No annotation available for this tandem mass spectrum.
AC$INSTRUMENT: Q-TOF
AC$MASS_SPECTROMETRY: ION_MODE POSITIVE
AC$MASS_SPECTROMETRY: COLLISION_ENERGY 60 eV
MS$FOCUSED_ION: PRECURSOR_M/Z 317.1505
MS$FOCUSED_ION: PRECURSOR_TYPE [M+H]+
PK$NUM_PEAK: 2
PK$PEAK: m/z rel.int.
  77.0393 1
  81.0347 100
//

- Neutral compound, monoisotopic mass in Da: 316.1423
- Elemental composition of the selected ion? C17H21N2O4+
- Major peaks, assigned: 81.0347 C5H5O+
- Which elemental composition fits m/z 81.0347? C5H5O+
- The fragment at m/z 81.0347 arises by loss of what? C12H16N2O3
- Based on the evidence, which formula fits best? C17H20N2O4
- Unsaturation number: 9
- Functional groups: urea; furan
- Connectivity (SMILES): O=C(NC1CC2CCC1O2)N(Cc1ccco1)Cc1ccco1
